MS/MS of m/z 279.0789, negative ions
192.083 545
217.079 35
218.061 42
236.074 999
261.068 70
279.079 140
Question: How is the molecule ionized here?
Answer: [M-H]-
Question: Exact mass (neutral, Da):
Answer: 280.0859
Question: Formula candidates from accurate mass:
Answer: C13H13FN2O4 (+0.9 ppm), C9H18ClN4O2P (+2.1 ppm), C10H17ClF4O2 (+3.1 ppm), C8H13F5N2O3 (+5.5 ppm), C21H12O (-9.4 ppm); 36 CHNOPSFCl formulas within 10 ppm
Question: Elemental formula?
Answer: C13H13FN2O4
Question: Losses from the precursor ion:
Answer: H2O (water) to 261.068, CHNO (isocyanic acid) to 236.074
Question: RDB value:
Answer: 8
Question: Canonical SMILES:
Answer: O=C(N)C(NC(=O)C1CC1C(=O)O)c1ccc(F)cc1
Question: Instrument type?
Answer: Bruker timsTOF Pro 2
Question: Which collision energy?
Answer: 20 eV
Question: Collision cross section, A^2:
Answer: 160.9
